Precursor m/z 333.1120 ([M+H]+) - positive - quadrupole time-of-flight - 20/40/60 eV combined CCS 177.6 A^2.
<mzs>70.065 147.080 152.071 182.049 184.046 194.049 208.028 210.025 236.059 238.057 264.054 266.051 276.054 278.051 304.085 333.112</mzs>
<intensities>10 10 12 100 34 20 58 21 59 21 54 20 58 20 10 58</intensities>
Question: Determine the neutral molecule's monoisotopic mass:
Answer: 332.1040
Question: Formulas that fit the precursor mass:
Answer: C9H17ClN10S (+0.1 ppm), C16H17ClN4O2 (+2.2 ppm), C19H15F3O2 (+7.0 ppm), C11H19F3N2O4S (+8.9 ppm); 81 CHNOPSFCl formulas within 10 ppm
Question: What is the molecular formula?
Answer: C16H17ClN4O2
Question: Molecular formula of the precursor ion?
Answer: C16H18ClN4O2+
Question: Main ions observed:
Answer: 276.054 C13H11ClN3O2+, 236.059 C11H11ClN3O+, 182.049 C8H9ClN3+
Question: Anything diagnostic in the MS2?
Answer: 70.065 = pyrrolinium (proline/pyrrolidine immonium)
Question: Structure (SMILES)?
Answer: Cn1c(NC(=O)C2CC(=O)N(C3CC3)C2)nc2cc(Cl)ccc21
